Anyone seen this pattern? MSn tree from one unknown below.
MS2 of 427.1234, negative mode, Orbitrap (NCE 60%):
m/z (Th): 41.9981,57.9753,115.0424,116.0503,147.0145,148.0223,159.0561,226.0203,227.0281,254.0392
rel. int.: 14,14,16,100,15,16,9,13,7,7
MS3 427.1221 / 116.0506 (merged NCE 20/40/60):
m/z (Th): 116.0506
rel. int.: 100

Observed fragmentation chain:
C24H19N4O2S-, minus C16H13N3O2S gives C8H6N-
1. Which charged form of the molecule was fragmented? [M-H]-
2. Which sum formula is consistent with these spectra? C24H20N4O2S
3. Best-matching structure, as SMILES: CCN1C(=O)c2cccnc2Sc2cc(CNC(=O)c3cccc4[nH]ccc34)ccc21
4. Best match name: N-[(6-ETHYL-5-OXO-5,6-DIHYDROPYRIDO[2,3-B][1,5]BENZOTHIAZEPIN-9-YL)METHYL]-1H-INDOLE-4-CARBOXAMIDE
